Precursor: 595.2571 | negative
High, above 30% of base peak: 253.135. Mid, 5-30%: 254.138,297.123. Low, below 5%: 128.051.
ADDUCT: [2M-H]-
FORMULA: C17H18N2O3
PRECURSOR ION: C34H35N4O6-
SMILES: CC1CCC(C(=O)O)CN1C(=O)c1ccc2ccccc2n1
INSTRUMENT: Bruker timsTOF Pro 2
COLLISION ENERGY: 60 eV
CCS: 227.3
